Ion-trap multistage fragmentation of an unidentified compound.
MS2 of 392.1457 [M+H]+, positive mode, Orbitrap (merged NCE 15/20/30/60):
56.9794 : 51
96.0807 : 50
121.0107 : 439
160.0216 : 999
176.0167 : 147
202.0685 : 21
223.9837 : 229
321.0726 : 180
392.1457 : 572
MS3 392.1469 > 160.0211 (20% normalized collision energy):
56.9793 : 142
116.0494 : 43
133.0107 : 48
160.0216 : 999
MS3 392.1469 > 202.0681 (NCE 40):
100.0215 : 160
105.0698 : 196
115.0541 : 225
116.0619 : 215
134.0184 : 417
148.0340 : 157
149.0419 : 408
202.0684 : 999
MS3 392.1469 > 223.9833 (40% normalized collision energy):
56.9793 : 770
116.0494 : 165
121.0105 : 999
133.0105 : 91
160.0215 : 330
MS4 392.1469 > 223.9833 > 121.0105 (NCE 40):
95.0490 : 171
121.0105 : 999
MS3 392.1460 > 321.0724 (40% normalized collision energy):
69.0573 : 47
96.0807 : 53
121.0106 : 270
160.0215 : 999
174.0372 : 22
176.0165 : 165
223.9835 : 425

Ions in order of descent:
C19H26N3O2S2+ -(C10H20N2)-> C9H6NO2S2+
C19H26N3O2S2+ -(C4H9N)-> C15H17N2O2S2+
- MolecularFormula: C19H25N3O2S2
- SMILES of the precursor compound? O=S(=O)(c1cnc(-c2ccccc2)s1)N1CCCC(N2CCCC2)CC1
